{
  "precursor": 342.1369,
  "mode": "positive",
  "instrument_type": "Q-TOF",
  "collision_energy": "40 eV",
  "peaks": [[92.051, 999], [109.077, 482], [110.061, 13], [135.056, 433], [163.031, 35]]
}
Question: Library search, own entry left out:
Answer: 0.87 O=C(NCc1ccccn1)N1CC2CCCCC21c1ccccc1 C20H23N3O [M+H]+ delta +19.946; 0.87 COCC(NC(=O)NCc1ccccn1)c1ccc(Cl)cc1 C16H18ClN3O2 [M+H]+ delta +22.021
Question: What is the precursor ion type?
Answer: [M+H]+
Question: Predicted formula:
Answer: C17H16FN5O2
Question: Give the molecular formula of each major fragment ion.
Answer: 163.031 C8H4FN2O+
Question: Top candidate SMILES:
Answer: CC(NC(=O)NCc1ccccn1)c1nc(-c2ccc(F)cc2)no1
